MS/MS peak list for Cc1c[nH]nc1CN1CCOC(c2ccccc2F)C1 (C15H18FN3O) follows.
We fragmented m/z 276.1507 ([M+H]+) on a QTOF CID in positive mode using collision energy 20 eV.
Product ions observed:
276.1511 : 100 / 215.0984 : 23 / 203.0982 : 4 / 182.0982 : 70 / 181.0906 : 3 / 138.1038 : 10 / 95.0610 : 38
CCS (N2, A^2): 163.6
